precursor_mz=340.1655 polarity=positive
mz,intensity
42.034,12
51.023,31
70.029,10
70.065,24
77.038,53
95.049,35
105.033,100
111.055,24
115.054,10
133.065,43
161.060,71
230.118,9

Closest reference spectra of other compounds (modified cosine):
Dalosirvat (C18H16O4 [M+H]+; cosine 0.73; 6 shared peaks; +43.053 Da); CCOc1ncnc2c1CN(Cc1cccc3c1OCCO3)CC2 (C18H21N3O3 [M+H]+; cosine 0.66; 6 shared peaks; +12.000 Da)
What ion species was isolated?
[M+H]+
What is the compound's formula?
C19H21N3O3
MS2 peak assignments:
161.060 C10H9O2+, 105.033 C7H5O+, 77.038 C6H5+
Diagnostic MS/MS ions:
105.033 = benzoyl; 77.038 = phenyl; 70.065 = pyrrolinium (proline/pyrrolidine immonium)
What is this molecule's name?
1-{3-[(2-methylpyrimidin-4-yl)oxy]pyrrolidin-1-yl}-4-phenylbutane-1,4-dione
Q: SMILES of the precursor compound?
Cc1nccc(OC2CCN(C(=O)CCC(=O)c3ccccc3)C2)n1
Which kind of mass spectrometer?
Orbitrap ID-X, MSn scans merged into one pseudo-MS2
Collision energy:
NCE 15/20/30/40/60 merged
